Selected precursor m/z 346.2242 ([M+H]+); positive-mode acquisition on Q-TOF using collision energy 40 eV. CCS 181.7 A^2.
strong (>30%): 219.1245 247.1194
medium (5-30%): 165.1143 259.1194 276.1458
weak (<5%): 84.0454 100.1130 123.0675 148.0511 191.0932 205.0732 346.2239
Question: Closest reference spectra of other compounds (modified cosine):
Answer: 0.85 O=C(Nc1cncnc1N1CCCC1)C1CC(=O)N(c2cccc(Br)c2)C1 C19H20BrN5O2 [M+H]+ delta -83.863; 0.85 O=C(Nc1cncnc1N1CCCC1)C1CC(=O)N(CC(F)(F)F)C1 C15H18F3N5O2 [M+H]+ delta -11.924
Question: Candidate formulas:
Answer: C18H27N5O2 (+1.3 ppm), C15H28FN5O3 (-2.0 ppm), C13H28ClN9 (+3.8 ppm), C13H27F4N5O (+5.1 ppm), C17H31NO6 (+5.2 ppm); 19 CHNOPSFCl formulas within 10 ppm
Question: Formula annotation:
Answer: C18H27N5O2
Question: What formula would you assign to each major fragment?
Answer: 276.1458 C13H18N5O2+, 259.1194 C13H15N4O2+, 247.1194 C12H15N4O2+, 219.1245 C11H15N4O+, 205.0732 C9H9N4O2+, 191.0932 C9H11N4O+, 165.1143 C8H13N4+
Question: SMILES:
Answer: CCC(CC)N1CC(C(=O)Nc2cncnc2N2CCCC2)CC1=O
